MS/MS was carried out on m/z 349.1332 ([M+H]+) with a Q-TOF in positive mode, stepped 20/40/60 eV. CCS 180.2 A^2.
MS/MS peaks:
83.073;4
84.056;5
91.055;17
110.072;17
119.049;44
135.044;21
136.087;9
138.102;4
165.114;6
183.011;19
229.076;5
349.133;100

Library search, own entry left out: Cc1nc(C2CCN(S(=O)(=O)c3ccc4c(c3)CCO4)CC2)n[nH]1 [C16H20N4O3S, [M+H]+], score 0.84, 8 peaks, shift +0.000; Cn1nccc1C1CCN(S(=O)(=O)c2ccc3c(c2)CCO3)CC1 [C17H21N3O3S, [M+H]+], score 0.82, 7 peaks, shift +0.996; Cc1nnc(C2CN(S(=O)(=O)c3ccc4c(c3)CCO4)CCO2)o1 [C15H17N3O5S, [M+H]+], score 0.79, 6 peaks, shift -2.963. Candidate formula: C16H20N4O3S. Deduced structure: Cn1cnnc1C1CCCN(S(=O)(=O)c2ccc3c(c2)CCO3)C1.
